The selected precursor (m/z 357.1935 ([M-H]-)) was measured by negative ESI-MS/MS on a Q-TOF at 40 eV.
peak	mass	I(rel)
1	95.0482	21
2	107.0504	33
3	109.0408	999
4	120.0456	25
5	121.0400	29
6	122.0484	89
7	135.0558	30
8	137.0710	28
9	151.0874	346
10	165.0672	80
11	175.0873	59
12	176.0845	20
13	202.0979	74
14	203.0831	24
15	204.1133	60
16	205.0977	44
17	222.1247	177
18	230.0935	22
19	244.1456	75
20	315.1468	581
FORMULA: C19H26N4O3
SMILES: CC(C)n1cccc1C(=O)NCC1CC(c2nc(C3CC3)no2)CC1O
